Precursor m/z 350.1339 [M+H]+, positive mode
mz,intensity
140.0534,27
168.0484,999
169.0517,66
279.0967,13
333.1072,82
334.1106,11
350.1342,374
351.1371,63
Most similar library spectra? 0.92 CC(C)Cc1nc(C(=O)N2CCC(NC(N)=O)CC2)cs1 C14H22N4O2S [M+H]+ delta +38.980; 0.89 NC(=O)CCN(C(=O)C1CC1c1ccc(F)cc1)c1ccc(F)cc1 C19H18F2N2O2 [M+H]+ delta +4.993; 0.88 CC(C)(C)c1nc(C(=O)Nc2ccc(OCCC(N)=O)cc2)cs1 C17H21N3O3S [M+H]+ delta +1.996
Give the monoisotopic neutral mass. 349.1260
Provide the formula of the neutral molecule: C17H20FN3O2S
Q: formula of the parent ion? C17H21FN3O2S+
Fragment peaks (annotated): 333.1072 C17H18FN2O2S+
Tentative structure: CCCc1nc(C)c(C(=O)N(CCC(N)=O)c2ccc(F)cc2)s1
Instrument: Bruker timsTOF Pro 2
Collision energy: 20 eV
CCS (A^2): 179.6
